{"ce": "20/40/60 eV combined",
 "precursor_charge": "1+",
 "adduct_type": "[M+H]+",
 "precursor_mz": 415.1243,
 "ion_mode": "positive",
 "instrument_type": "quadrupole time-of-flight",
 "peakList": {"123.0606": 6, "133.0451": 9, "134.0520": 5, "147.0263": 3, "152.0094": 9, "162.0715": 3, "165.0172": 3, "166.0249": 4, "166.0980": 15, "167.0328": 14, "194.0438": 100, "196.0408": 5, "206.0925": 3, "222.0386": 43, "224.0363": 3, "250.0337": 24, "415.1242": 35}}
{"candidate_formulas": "C15H22F3N2O6P (+0.6 ppm), C11H20ClFN8O6 (-2.0 ppm), C20H19FN4O3S (+2.0 ppm), C10H22F4N6O3S2 (+9.5 ppm); 221 CHNOPSFCl formulas within 10 ppm", "formula": "C20H19FN4O3S", "fragments": "250.0337 C12H9FNO2S+; 222.0386 C11H9FNOS+; 194.0438 C10H9FNS+; 166.0980 C8H12N3O+", "smiles": "Cc1sc(=O)n(CC(=O)Nc2cc(C(=O)N(C)C)ccn2)c1-c1ccc(F)cc1"}
